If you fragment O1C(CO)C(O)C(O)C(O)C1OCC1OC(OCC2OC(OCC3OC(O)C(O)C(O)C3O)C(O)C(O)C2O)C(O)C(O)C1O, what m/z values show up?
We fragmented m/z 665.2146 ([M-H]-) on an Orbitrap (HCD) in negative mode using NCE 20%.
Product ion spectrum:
179.0560 (29) C6H11O6- / 341.1077 (46) C12H21O11- / 383.1191 (39) C14H23O12- / 443.1385 (42) C16H27O14- / 545.1715 (100) C20H33O17-
